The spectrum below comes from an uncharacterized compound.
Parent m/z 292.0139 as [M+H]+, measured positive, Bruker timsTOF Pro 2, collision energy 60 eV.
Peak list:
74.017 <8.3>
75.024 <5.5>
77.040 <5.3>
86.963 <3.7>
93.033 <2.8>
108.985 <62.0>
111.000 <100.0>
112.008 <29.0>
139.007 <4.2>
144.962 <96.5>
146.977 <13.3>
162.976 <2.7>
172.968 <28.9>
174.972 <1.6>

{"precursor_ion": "C11H12Cl2NO4+", "fragments": "146.977 C6H5Cl2+; 144.962 C6H3Cl2+; 112.008 C6H5Cl+; 111.000 C6H4Cl+; 108.985 C6H2Cl+; 77.040 C6H5+; 75.024 C6H3+; 74.017 C6H2+", "diagnostic_ions": "77.040 = phenyl", "formula": "C11H11Cl2NO4", "rdbe": "6", "smiles": "O=C(O)CCNC(=O)COc1ccc(Cl)cc1Cl", "name": "3-[2-(2,4-dichlorophenoxy)acetamido]propanoic acid"}
